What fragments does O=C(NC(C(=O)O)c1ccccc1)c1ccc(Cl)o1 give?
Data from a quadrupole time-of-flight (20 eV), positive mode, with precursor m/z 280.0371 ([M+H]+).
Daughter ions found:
77.041/2,106.062/4,106.066/6,107.050/20,128.974/73,135.045/41,
146.001/7,191.026/12,234.032/100
